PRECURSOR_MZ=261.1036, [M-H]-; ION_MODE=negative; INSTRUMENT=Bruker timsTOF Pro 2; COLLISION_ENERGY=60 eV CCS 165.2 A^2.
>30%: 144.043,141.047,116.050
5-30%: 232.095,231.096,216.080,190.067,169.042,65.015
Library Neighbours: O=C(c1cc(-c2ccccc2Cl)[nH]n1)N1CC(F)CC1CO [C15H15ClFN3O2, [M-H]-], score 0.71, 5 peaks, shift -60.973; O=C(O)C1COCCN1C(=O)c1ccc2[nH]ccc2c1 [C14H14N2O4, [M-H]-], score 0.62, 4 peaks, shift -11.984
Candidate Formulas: C17H14N2O (+1.0 ppm), C15H19O2P (-5.3 ppm), C12H14F4N2 (+6.0 ppm), C9H18F4N2S (-6.9 ppm), C12H20FO3P (-9.7 ppm); 18 CHNOPSFCl formulas within 10 ppm
Formula: C17H14N2O
Fragments: 169.042 C10H5N2O-, 141.047 C9H5N2-, 116.050 C8H6N-
Rdbe: 12
Groups: amide; benzene ring; pyridine
Smiles: Cc1cccc(C(=O)Nc2cnc3ccccc3c2)c1
